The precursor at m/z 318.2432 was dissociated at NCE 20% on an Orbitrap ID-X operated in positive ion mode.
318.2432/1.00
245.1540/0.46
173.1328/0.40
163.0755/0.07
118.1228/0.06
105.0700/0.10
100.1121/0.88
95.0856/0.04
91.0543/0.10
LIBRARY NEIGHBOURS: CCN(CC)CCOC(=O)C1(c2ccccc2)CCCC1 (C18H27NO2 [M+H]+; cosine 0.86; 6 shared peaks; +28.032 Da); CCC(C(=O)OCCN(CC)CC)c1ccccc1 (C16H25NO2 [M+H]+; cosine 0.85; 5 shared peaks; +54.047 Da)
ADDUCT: [M+H]+
FORMULA: C20H31NO2
FRAGMENTS: 245.1540 C16H21O2+; 173.1328 C13H17+; 105.0700 C8H9+; 100.1121 C6H14N+; 91.0543 C7H7+
NAME: drofenine
SMILES: CCN(CC)CCOC(=O)C(c1ccccc1)C1CCCCC1
